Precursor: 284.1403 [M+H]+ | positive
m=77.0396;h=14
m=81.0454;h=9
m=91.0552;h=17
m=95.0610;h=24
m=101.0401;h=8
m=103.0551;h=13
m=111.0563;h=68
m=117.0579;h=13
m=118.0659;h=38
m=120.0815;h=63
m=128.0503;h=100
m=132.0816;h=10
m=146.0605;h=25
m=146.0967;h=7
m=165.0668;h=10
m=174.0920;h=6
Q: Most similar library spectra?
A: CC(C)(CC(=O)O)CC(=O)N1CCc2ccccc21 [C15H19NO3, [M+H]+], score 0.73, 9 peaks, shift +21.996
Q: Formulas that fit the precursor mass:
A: C16H17N3O2 (+3.3 ppm), C11H23FNO4P (-6.5 ppm), C9H14FN9O (+8.8 ppm); 20 CHNOPSFCl formulas within 10 ppm
Q: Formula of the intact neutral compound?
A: C16H17N3O2
Q: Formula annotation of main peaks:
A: 146.0605 C9H8NO+, 128.0503 C9H6N+, 120.0815 C8H10N+, 118.0659 C8H8N+, 111.0563 C5H7N2O+
Q: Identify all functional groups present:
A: amide; benzene ring
Q: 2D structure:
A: O=C(CCc1nnc(C2CC2)o1)N1CCc2ccccc21
Q: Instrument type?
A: Bruker timsTOF Pro 2
Q: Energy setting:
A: 60 eV
Q: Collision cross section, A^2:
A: 169.3
